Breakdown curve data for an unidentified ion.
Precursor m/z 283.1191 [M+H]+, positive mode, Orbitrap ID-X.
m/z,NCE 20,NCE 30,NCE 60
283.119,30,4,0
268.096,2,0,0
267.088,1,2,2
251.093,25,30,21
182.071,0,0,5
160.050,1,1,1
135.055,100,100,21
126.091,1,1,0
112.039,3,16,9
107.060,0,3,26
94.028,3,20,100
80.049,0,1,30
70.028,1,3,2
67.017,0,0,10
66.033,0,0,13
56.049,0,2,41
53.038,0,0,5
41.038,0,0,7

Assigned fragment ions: 251.093 C14H11N4O+; 135.055 C7H7N2O+; 107.060 C6H7N2+
MolecularFormula: C15H14N4O2
Write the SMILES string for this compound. n1c(-c2ccccc2OC)noc1-c1cnc(C)nc1C
